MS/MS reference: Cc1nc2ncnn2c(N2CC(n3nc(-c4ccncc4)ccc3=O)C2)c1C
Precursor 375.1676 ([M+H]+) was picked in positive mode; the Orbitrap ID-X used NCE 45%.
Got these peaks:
81.045:4 116.050:3 122.071:3 134.071:6 147.055:5 175.098:5 176.093:100 184.087:10 187.085:4 200.082:9 202.109:89 212.082:84
